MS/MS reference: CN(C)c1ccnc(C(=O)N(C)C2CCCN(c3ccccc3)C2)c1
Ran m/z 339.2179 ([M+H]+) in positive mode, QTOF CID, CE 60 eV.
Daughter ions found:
strong (>30%): 104.0498 [C7H6N+] 132.0811 [C9H10N+] 160.1127 [C11H14N+] 77.0387 [C6H5+] 158.0969 [C11H12N+] 130.0656 [C9H8N+] 118.0655 [C8H8N+]
medium (5-30%): 106.0656 [C7H8N+] 117.0575 [C8H7N+] 144.0810 [C10H10N+] 91.0542 [C7H7+] 121.0761 [C7H9N2+] 145.0882 [C10H11N+] 143.0728 [C10H9N+] 204.1133 [C11H14N3O+]
weak (<5%): 115.0547 [C9H7+]
Collision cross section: 184.8
